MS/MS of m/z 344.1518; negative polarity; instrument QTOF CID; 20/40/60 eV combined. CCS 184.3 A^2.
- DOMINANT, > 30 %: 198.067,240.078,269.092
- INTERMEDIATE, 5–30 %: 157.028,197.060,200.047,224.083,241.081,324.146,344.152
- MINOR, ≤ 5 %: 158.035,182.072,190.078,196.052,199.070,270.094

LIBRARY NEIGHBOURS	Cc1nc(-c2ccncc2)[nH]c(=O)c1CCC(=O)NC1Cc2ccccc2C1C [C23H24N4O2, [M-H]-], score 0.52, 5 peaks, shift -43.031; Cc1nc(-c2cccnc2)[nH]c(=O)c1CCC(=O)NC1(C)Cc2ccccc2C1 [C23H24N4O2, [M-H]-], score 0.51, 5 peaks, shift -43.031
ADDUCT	[M-H]-
CANDIDATE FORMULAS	C16H24FNO6 (+0.9 ppm), C20H27NS2 (+1.7 ppm), C12H29ClN3O4P (+1.9 ppm), C17H20FN5O2 (-3.0 ppm), C11H26Cl2FN7 (-5.8 ppm); 47 CHNOPSFCl formulas within 10 ppm
FORMULA	C17H20FN5O2
PRECURSOR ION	C17H19FN5O2-
FRAGMENTS	324.146 C17H18N5O2-; 269.092 C13H11N5O2-; 197.060 C13H9O2-
SMILES	CC(OCC1CC1)C(=O)Nc1cc(-n2nnnc2C2CC2)ccc1F
